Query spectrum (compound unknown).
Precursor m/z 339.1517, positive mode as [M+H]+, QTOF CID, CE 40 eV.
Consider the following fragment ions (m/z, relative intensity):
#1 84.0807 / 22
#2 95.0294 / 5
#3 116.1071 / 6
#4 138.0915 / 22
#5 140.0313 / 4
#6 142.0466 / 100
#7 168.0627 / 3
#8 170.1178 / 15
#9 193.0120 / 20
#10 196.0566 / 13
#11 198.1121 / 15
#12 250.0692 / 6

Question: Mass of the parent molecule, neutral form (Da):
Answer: 338.1442
Question: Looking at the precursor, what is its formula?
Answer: C17H21F2N2O3+
Question: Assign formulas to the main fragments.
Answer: 142.0466 C7H6F2N+, 138.0915 C8H12NO+, 84.0807 C5H10N+
Question: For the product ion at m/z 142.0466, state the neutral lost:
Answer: C10H15NO3
Question: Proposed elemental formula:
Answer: C17H20F2N2O3
Question: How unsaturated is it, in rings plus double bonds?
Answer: 8
Question: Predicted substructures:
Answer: amide, lactam, methoxy, benzene ring, piperidine, aryl fluoride
Question: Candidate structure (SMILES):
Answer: COC1CCN(C(=O)C2CC(=O)N(c3ccc(F)cc3F)C2)CC1
